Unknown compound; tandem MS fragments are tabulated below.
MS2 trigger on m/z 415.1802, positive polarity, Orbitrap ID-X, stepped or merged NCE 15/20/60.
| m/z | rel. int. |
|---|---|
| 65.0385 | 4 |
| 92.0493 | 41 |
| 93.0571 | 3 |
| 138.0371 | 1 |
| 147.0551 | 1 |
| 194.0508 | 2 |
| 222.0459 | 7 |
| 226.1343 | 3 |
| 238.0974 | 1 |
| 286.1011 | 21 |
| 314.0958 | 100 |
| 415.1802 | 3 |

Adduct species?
[M+H]+
Neutral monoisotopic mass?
414.1726
Formula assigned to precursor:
C21H27N4O3S+
Which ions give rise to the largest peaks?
314.0958 C16H16N3O2S+; 286.1011 C15H16N3OS+; 222.0459 C10H10N2O2S+; 92.0493 C6H6N+; 65.0385 C5H5+
Which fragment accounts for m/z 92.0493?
C6H6N+
For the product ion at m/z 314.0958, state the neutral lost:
C5H11NO
What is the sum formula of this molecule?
C21H26N4O3S
Calc. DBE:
11
Notes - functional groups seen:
amide, thioether, pyridine, pyrimidine
Elucidated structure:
O=C(CSc1nc(=O)n(Cc2ccncc2)c2c1CCCC2)NCC1CCCO1
